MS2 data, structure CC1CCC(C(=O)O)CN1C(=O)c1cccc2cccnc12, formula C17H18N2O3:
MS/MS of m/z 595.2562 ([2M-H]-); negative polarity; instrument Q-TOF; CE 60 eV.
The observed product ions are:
strong (>30%): 128.050 297.125
medium (5-30%): 253.123 253.135
